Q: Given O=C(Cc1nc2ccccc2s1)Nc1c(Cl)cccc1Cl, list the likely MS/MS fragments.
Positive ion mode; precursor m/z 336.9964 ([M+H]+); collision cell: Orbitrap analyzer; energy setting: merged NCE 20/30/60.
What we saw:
(148.021 m/z, 1.00) C8H6NS+; (336.996 m/z, 0.30) C15H11Cl2N2OS+; (176.016 m/z, 0.17) C9H6NOS+; (194.027 m/z, 0.07); (44.979 m/z, 0.07); (104.049 m/z, 0.04)
